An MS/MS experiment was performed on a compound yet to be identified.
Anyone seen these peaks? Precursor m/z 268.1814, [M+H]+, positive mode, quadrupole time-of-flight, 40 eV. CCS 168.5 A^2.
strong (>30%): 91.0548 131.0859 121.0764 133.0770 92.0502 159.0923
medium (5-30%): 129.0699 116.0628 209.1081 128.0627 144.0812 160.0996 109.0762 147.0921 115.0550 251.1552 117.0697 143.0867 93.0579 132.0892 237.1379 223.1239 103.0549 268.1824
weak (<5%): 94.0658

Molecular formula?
C17H21N3
Suggested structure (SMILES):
c1(N2CC(CN)C(c3ccccc3)C2)cc(C)ccn1
Identified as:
1-[(3R,4R)-1-(4-methylpyridin-2-yl)-4-phenylpyrrolidin-3-yl]methanamine
